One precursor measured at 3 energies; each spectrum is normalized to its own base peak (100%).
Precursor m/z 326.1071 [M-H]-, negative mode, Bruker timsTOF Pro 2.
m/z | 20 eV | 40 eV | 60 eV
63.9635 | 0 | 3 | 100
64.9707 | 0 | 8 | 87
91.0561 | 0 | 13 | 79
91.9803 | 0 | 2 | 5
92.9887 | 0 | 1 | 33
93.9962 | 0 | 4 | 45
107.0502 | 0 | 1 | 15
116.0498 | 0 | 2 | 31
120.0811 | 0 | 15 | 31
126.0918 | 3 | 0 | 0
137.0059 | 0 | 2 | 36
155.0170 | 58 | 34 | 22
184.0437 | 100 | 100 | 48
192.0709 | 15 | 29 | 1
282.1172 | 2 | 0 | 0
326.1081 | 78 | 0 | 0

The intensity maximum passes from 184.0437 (C8H10NO2S-) at low energy to 63.9635 (O2S-) at high energy.
- Candidate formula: C15H21NO5S
- Which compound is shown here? 2-methyl-3-{methyl[(1r,4r)-4-hydroxycyclohexyl]sulfamoyl}benzoic acid
- Assigned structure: Cc1c(C(=O)O)cccc1S(=O)(=O)N(C)C1CCC(O)CC1
